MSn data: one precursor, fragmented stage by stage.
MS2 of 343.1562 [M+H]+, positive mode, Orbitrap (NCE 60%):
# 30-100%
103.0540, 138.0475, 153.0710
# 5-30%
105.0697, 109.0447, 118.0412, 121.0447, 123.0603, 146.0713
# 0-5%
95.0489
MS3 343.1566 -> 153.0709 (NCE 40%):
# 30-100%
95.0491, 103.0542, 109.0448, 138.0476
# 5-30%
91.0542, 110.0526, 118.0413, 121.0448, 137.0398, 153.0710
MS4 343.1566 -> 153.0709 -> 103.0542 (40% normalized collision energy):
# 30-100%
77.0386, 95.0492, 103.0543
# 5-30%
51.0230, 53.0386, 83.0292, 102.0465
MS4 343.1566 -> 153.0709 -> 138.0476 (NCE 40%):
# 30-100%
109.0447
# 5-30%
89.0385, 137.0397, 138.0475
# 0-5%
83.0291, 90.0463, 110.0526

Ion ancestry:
C18H20FN4O2+ -(C9H10N4O)-> C9H10FO+ -(CH3FO)-> C8H7+
C18H20FN4O2+ -(C9H10N4O)-> C9H10FO+ -(CH3)-> C8H7FO+
Candidate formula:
C18H19FN4O2
Identify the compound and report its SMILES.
COc1ccc(C(C)NC(=O)Cn2nc(C)c3cccnc32)cc1F
